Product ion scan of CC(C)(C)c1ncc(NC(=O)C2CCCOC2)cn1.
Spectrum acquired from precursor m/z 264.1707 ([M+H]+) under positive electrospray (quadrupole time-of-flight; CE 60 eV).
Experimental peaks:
big peaks, above 30% of base peak: 96.0554 [C4H6N3+], 109.0636, 122.0348 [C5H4N3O+], 122.0716 [C6H8N3+], 136.0872 [C7H10N3+], 137.0945, 148.0507 [C7H6N3O+], 152.1185 [C8H14N3+], 162.0665 [C8H8N3O+], 163.0739 | mid-size peaks, 5-30%: 69.0449, 134.0717 [C7H8N3+], 135.0426, 149.0949, 164.1181 [C9H14N3+], 178.0981 [C9H12N3O+]
Ion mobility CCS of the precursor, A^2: 168.1
